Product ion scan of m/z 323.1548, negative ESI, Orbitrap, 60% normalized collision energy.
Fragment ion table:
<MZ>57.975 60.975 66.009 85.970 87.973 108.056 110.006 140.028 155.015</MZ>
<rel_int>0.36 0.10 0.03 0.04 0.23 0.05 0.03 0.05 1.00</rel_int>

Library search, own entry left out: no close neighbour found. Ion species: [M-H]-. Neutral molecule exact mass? 324.1620. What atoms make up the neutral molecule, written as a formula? C15H24N4O2S. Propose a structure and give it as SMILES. CC1CCCC(NC(=O)C[S+]([O-])c2n[nH]c(C3CC3)n2)C1C.
